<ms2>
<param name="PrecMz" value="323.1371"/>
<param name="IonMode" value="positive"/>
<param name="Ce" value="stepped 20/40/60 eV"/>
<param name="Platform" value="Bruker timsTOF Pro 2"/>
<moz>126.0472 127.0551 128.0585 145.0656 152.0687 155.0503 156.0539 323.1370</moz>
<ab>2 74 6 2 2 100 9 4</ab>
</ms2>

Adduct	[M+H]+
Formula	C17H17F3N2O
Precursor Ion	C17H18F3N2O+
Smiles	C1(N)CCC(C(F)(F)F)N(C(=O)c2ccc3ccccc3c2)C1
